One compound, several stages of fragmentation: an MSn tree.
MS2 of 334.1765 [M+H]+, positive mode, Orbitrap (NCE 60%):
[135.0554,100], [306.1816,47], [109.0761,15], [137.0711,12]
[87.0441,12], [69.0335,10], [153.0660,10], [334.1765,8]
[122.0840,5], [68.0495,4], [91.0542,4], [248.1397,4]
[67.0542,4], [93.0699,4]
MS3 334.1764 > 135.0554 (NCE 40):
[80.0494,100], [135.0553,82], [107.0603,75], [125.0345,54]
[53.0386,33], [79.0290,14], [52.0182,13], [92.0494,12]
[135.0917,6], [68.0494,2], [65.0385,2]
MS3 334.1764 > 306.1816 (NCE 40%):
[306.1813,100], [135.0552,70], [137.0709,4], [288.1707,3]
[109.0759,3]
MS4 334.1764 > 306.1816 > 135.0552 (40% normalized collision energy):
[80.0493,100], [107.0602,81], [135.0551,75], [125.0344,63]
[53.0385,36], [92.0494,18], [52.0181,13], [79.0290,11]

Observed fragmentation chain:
C17H24N3O4+ -(C10H17NO3)-> C7H7N2O+
C17H24N3O4+ -(CO)-> C16H24N3O3+ -(C9H17NO2)-> C7H7N2O+
Formula: C17H23N3O4
Smiles: O=C(O)C1CCC(C2CCN(C(=O)c3cnc4n3CCC4)CC2)O1
